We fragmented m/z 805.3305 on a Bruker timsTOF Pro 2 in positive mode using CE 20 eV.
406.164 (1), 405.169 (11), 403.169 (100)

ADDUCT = [2M+H]+
FORMULA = C21H26N2O4S
